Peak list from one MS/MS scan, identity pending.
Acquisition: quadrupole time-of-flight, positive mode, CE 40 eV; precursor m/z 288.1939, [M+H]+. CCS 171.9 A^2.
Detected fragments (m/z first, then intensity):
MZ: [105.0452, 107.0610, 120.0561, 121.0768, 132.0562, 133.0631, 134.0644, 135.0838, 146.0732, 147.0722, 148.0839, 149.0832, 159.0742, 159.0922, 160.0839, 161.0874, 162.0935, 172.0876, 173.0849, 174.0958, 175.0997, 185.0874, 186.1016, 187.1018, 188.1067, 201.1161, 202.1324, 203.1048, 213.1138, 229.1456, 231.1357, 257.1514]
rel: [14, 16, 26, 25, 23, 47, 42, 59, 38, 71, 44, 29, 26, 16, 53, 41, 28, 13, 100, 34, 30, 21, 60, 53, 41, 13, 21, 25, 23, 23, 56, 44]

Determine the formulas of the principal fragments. 257.1514 C13H17N6+; 231.1357 C11H15N6+; 203.1048 C9H11N6+. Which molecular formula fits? C14H21N7. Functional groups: tertiary amine, piperazine, pyrimidine. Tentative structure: CN1CCN(c2ncnc3c2nnn3C2CC2)CC1(C)C.
